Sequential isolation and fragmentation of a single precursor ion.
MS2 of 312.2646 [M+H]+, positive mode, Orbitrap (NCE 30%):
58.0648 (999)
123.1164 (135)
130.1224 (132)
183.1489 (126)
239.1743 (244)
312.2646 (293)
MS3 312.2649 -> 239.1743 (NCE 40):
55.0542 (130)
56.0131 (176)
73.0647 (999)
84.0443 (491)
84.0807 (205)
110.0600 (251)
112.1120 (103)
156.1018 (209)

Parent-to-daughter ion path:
C17H34N3O2+ -(C4H11N)-> C13H23N2O2+
State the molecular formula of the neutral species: C17H33N3O2. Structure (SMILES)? CC1CN(C(=O)NC2CC(C)(C)NC(C)(C)C2)CC(C)(C)O1.
